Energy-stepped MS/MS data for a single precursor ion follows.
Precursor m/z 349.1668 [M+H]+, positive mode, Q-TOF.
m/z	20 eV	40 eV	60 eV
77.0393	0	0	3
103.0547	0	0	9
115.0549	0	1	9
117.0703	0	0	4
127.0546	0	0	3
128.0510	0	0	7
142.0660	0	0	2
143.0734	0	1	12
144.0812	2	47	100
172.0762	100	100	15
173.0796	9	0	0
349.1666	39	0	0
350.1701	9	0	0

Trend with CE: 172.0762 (C11H10NO+) dominant early, 144.0812 (C10H10N+) dominant late.
1. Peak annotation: 172.0762 C11H10NO+; 144.0812 C10H10N+; 143.0734 C10H9N+
2. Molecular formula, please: C20H20N4O2
3. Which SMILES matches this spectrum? C(C)c1c(CC)nn(Cc2cc3ccccc3n(C)c2=O)c(=O)c1C#N
4. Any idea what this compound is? 5,6-diethyl-2-[(1-methyl-2-oxo-1,2-dihydroquinolin-3-yl)methyl]-3-oxo-2,3-dihydropyridazine-4-carbonitrile
